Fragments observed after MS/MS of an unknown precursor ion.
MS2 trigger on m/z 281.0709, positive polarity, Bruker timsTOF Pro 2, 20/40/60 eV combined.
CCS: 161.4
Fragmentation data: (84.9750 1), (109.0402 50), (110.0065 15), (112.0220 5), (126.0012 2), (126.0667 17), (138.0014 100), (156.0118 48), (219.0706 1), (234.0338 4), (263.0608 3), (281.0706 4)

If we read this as [M+H]+, the neutral should be 281.0709 - 1.0073 = 280.0636 Da.
Within 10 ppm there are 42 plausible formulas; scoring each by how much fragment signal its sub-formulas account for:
C9H6F2N8O +1.3 ppm, 49%
C8H13FN4O4S -1.9 ppm, 98%
C11H12N4O3S +2.2 ppm, 100%
C9H17N2O4PS -3.7 ppm, 90%
C11H15ClF2N2S +8.5 ppm, 50%
Fragment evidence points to C11H12N4O3S; deviation +2.2 ppm, 8 rings plus double bonds.
So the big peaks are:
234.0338 C10H8N3O2S+, loss of CH5NO
156.0118 C6H6NO2S+, loss of C5H7N3O
138.0014 C6H4NOS+, loss of C5H9N3O2
126.0667 C5H8N3O+, loss of C6H5NO2S
112.0220 C5H6NS+, loss of C6H7N3O3
110.0065 C5H4NS+, loss of C6H9N3O3
109.0402 C5H5N2O+, loss of C6H8N2O2S
Substructures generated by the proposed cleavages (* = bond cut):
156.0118 *CCc1nc(C(=O)O)cs1
138.0014 *CCc1nc(C(*)=O)cs1
126.0667 *NC(=O)c1cc(C)[nH]n1
112.0220 *CCc1nc(*)cs1
With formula C11H12N4O3S, the structure that explains the spectrum is Cc1cc(C(=O)NCCc2nc(C(=O)O)cs2)n[nH]1.
